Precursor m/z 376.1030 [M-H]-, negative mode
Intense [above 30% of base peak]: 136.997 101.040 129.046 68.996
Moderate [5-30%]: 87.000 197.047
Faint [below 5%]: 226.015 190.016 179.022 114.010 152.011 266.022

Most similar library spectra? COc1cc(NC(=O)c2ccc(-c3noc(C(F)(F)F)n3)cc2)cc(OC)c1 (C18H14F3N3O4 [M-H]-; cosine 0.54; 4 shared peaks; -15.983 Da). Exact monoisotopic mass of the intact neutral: 377.1100. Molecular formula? C17H14F3N5O2. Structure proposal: O=C(NC1(c2noc(C(F)(F)F)n2)CCCC1)c1cnnc2ccccc12. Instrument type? Bruker timsTOF Pro 2. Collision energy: 60 eV. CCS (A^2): 183.4.
